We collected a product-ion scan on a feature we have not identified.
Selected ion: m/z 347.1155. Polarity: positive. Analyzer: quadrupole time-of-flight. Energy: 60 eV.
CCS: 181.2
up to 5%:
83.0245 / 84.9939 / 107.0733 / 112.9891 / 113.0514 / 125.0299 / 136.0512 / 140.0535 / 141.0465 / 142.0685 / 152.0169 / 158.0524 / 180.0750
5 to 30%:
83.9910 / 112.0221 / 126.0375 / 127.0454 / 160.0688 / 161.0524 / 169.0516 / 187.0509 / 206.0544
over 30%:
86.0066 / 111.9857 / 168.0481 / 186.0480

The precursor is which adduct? [M+H]+
Which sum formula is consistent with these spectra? C14H17F3N4OS
Functional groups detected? amide, pyrazole, thiazole, trifluoromethyl
Structure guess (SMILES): Cc1c(C(F)(F)F)nn(C)c1NC(=O)c1csc(C(C)(C)C)n1
Compound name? 2-tert-butyl-N-[1,4-dimethyl-3-(trifluoromethyl)-1H-pyrazol-5-yl]-1,3-thiazole-4-carboxamide
